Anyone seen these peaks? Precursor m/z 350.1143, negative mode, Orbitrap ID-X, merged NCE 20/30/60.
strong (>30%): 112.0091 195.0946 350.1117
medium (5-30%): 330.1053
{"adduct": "[M-H]-", "candidate_formulas": "C17H19F2N3OS (-0.3 ppm), C10H19FN7O4P (-1.3 ppm), C12H22FN5O2S2 (+4.8 ppm); 35 CHNOPSFCl formulas within 5 ppm", "formula": "C17H19F2N3OS", "smiles": "Cc1nc(NC2CCCCC2)sc1C(=O)Nc1ccc(F)cc1F"}
